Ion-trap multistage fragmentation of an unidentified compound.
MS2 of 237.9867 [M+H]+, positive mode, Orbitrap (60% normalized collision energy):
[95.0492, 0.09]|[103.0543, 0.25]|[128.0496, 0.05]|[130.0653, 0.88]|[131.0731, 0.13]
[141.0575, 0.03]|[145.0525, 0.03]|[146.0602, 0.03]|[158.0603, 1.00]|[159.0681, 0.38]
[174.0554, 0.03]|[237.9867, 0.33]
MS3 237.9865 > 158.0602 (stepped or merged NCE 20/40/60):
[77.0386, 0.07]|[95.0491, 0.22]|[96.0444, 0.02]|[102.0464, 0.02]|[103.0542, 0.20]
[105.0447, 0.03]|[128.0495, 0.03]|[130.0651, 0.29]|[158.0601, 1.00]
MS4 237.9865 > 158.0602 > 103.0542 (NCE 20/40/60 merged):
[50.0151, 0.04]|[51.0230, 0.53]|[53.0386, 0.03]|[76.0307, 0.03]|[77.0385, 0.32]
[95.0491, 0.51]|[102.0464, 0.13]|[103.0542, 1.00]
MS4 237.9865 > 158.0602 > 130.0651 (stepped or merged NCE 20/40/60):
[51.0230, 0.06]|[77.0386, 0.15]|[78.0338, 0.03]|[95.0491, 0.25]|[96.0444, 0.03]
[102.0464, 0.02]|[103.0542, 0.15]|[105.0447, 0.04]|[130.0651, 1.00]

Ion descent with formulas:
C10H9BrNO+ -(BrH)-> C10H8NO+ -(C2HNO)-> C8H7+
C10H9BrNO+ -(BrH)-> C10H8NO+ -(CO)-> C9H8N+
Formula	C10H8BrNO
Class	Quinolines and derivatives / Haloquinolines
Smiles	Cc1cc(Br)c(O)c2ncccc12
Name	Tilbroquinol
